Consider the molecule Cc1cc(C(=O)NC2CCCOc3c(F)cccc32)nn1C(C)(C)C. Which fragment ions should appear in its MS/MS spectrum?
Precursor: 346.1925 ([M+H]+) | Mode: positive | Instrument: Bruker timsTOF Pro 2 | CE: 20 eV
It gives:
109.0402,21% C5H5N2O+;126.0667,100% C5H8N3O+;165.0724,50% C10H10FO+;182.1294,53%;290.1309,7% C15H17FN3O2+;346.1934,6% C19H25FN3O2+
CCS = 188.3
